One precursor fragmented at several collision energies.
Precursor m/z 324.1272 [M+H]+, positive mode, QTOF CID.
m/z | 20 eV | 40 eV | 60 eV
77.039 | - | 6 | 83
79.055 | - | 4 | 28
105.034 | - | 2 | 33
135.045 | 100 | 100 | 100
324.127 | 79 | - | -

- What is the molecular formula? C16H21NO4S
- Structure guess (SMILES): O=S1(=O)CCC2(CCCN(Cc3cccc4c3OCO4)C2)C1
